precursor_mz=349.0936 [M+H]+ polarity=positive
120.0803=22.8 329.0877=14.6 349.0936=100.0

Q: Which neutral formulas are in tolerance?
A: C13H15F3N4O2S (-1.3 ppm), C15H16ClF3N2O2 (+3.1 ppm), C14H16F3N2O3P (+3.6 ppm), C16H17FN4S2 (-4.4 ppm); 51 CHNOPSFCl formulas within 5 ppm
Q: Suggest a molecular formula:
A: C13H15F3N4O2S
Q: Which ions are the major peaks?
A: 329.0877 C13H15F2N4O2S+; 120.0803 C8H10N+
Q: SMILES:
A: C(CCc1ccccn1)NS(=O)(=O)c1cc(C(F)(F)F)nn1C
Q: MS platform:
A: Orbitrap ID-X
Q: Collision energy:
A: NCE 20
